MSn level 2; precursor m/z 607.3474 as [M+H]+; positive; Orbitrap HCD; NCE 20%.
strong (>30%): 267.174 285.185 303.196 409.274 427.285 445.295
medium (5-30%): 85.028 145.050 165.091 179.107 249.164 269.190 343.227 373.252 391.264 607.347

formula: C33H50O10
np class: Terpenoids > Steroids > Ergostane steroids
smiles: C=C(CCC1=C(C)C2C(CC3C4CC=C5CC(O)CC(O)C5(C)C4C(O)CC32C)O1)COC1OC(CO)C(O)C(O)C1O
name: (1beta,3beta,9xi,11alpha,14xi)-1,3,11-Trihydroxyfurosta-5,20(22),25-trien-27-yl beta-D-glucopyranoside
